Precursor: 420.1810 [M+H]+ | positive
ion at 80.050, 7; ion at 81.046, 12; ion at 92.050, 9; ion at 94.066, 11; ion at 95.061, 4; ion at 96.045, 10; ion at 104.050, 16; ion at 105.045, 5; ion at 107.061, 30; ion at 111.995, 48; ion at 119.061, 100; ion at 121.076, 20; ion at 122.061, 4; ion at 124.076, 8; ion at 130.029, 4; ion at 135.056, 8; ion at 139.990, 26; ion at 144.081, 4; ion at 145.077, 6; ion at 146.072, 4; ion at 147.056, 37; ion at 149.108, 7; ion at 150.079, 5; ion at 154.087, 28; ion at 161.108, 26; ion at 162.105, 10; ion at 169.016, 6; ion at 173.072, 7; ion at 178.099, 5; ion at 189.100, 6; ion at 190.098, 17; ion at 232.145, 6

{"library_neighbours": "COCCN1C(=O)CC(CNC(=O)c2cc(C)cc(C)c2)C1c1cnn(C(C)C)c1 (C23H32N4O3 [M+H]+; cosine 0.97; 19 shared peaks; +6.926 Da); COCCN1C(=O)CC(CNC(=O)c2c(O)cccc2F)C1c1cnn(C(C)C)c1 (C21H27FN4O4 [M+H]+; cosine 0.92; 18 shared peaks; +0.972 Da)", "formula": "C20H26ClN5O3", "smiles": "COCCN1C(=O)CC(CNC(=O)c2cc(Cl)ccn2)C1c1cnn(C(C)C)c1", "instrument": "Bruker timsTOF Pro 2", "collision_energy": "60 eV"}
